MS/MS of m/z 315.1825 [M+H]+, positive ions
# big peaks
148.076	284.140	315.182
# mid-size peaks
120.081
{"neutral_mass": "314.1743", "formula": "C17H22N4O2", "neutral_losses": "CH5N (methylamine) to 284.140", "smiles": "CNC(=O)c1ccc(CNc2nnc(CC3CCCC3)o2)cc1", "instrument": "Bruker timsTOF Pro 2", "collision_energy": "20 eV", "ccs": "186.2"}
